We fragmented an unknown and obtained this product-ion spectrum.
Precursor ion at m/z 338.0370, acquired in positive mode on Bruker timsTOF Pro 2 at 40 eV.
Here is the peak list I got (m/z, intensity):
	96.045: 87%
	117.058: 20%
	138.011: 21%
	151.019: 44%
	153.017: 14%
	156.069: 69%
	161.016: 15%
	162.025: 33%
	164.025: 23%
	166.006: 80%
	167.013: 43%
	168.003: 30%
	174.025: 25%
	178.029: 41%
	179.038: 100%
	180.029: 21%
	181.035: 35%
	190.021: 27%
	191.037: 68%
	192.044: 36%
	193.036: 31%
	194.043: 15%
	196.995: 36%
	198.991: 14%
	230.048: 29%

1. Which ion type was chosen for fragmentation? [M+H]+
2. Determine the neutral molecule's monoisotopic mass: 337.0288
3. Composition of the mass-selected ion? C14H13ClN3O3S+
4. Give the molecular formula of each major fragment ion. 179.038 C9H8ClN2+, 166.006 C6H4N3OS+, 96.045 C5H6NO+
5. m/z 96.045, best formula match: C5H6NO+
6. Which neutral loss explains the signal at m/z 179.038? C5H5NO3S
7. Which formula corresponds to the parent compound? C14H12ClN3O3S
8. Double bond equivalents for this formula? 10
9. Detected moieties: sulfone; benzene ring; imidazole; aryl chloride
10. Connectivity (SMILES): Cc1cc(CS(=O)(=O)c2nccn2-c2cccc(Cl)c2)no1
11. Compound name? 3-({[1-(3-chlorophenyl)-1H-imidazol-2-yl]sulfonyl}methyl)-5-methyl-1,2-oxazole
